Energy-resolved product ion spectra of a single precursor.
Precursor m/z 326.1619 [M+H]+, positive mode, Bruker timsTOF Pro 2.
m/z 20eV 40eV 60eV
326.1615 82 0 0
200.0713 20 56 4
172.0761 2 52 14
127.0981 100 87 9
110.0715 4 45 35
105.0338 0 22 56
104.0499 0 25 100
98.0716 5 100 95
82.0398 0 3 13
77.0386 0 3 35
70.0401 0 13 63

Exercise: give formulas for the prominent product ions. 200.0713 C12H10NO2+; 172.0761 C11H10NO+; 127.0981 C5H11N4+; 110.0715 C5H8N3+; 98.0716 C4H8N3+; 82.0398 C3H4N3+; 77.0386 C6H5+; 70.0401 C2H4N3+. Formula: C17H19N5O2. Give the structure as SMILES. n1ncn(CC)c1CNC(=O)Cc1nc(-c2ccccc2)oc1C. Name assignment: N-[(4-ethyl-4H-1,2,4-triazol-3-yl)methyl]-2-(5-methyl-2-phenyl-1,3-oxazol-4-yl)acetamide.
